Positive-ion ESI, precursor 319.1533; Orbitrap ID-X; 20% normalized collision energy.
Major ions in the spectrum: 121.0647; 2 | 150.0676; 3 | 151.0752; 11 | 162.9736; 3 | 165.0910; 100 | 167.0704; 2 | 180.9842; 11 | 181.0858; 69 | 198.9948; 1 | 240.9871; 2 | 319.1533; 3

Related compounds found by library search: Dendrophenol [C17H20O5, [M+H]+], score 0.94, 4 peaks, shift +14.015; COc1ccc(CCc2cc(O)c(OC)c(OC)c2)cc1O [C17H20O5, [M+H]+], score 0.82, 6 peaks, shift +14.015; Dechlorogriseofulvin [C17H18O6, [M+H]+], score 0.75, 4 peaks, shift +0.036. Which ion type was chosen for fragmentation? [M+H]+. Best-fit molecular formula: C18H22O5. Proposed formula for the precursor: C18H23O5+. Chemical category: Phenylpropanoids and polyketides / Stilbenes. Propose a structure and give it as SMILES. COc1ccc(CCc2cc(OC)c(O)c(OC)c2)cc1OC. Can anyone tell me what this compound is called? Chrysotoxine.
